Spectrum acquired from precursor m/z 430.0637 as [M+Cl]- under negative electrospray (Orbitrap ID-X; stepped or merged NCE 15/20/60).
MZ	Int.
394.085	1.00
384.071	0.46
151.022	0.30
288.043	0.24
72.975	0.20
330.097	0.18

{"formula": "C20H17N3O4S", "precursor_ion": "C20H17ClN3O4S-", "neutral_losses": "ClH (hydrogen chloride) to 394.085", "smiles": "Cn1c(COc2ccc(CC3SC(=O)NC3=O)cc2)nc2ccccc2c1=O", "name": "Balaglitazone"}
